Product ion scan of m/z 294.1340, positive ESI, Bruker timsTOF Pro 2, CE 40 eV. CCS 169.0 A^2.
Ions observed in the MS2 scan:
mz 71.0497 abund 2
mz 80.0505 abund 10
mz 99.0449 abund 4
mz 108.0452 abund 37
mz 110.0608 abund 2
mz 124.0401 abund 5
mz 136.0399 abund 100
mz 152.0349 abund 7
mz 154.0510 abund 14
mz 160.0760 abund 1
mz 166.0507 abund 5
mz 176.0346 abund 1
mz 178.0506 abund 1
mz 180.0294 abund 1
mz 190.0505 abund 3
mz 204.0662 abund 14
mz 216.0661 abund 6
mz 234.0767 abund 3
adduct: [M+H]+
formula: C15H19NO5
smiles: O1CCC(C(=O)Nc2cc(C(=O)O)ccc2OC(C)C)C1
